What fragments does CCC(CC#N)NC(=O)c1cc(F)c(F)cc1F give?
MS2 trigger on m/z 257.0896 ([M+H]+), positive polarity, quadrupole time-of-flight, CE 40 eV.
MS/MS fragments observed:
(82.066,97) [C5H8N+]
(131.011,183) [C6H2F3+]
(159.006,999) [C7H2F3O+]
